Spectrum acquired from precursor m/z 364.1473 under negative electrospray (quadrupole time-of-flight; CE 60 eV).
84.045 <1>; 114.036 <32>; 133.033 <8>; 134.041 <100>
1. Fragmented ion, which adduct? [M-H]-
2. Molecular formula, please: C21H20FN3O2
3. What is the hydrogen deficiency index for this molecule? 13
4. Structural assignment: CC(NC(=O)c1cc2cc(F)ccc2[nH]1)c1cccc(N2CCCC2=O)c1
5. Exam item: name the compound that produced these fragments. 5-fluoro-N-{1-[3-(2-oxopyrrolidin-1-yl)phenyl]ethyl}-1H-indole-2-carboxamide
